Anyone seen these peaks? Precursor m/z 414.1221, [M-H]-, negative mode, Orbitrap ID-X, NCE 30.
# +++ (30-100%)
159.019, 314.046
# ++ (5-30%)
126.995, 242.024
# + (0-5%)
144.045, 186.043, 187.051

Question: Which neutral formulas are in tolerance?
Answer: C11H19F6N5O5 (+0.8 ppm), C21H22ClN3O4 (-1.2 ppm), C16H31Cl2N3OS2 (+2.0 ppm), C21H25Cl2F2NO (+3.0 ppm), C10H23ClF4N7O2P (+4.4 ppm); 83 CHNOPSFCl formulas within 5 ppm
Question: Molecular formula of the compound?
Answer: C21H22ClN3O4
Question: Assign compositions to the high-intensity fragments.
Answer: 159.019 C8H3N2O2-; 144.045 C9H6NO-; 126.995 C6H4ClO-
Question: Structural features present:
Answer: amide; tertiary amine; benzene ring; morpholine; aryl chloride
Question: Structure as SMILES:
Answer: CC(Oc1ccccc1Cl)C(=O)Nc1ccc2onc(CN3CCOCC3)c2c1
